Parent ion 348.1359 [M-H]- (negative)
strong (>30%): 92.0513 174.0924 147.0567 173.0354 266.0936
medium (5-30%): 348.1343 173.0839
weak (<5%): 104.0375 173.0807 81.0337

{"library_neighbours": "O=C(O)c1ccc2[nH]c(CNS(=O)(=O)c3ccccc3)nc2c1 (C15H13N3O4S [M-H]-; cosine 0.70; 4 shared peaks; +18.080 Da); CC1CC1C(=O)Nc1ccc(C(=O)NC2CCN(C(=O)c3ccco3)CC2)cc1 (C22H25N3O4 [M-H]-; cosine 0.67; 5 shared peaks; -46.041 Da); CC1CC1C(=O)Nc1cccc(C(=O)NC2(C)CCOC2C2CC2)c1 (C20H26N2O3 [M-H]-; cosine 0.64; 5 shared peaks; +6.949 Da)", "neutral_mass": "349.1426", "formula": "C20H19N3O3", "smiles": "Cc1nc2cc(NC(=O)c3ccc(NC(=O)C4CC4C)cc3)ccc2o1", "instrument": "Bruker timsTOF Pro 2", "collision_energy": "40 eV", "ccs": "199.1"}
